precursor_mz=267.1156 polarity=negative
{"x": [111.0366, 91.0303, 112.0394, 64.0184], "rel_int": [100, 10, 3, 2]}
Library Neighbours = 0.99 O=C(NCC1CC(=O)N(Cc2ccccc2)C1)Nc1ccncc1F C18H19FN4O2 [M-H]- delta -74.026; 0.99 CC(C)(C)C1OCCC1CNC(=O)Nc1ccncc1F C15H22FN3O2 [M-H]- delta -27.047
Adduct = [M-H]-
Formula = C13H17FN2O3
Precursor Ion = C13H16FN2O3-
Fragments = 111.0366 C5H4FN2-; 91.0303 C5H3N2-
Smiles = O=C(O)C(CNc1ncccc1F)C1CCOCC1
Name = 3-[(3-fluoropyridin-2-yl)amino]-2-(oxan-4-yl)propanoic acid
Instrument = Bruker timsTOF Pro 2
Collision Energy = 40 eV
Ccs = 163.8
